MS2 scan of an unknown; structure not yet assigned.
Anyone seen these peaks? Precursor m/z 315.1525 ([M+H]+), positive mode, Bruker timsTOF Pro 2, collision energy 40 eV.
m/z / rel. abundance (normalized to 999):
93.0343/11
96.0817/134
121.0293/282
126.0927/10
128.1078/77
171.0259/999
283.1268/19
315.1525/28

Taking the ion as [M+H]+, the neutral mass is 315.1525 - 1.0073 = 314.1452 Da.
Within 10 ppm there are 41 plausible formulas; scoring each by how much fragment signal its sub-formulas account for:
C12H21F3N2O4 -0.4 ppm, 100%
C10H18N8O4 +0.4 ppm, 100%
C15H20F2N2O3 +3.3 ppm, 100%
Fragment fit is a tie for C15H20F2N2O3 and C10H18N8O4. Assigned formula C15H20F2N2O3 (+3.3 ppm, RDBE 6).
Fragment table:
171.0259 C8H5F2O2+, loss of C7H16N2O
128.1078 C7H14NO+, loss of C8H7F2NO2
96.0817 C6H10N+, loss of C9H11F2NO3
Pieces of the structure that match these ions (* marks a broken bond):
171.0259 *C(=O)c1ccc(OC(F)F)cc1
128.1078 *C1CCN(CCOC)C1
96.0817 *CCN1CCC(*)C1
All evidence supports C15H20F2N2O3 with the connectivity COCCN1CCC(NC(=O)c2ccc(OC(F)F)cc2)C1.
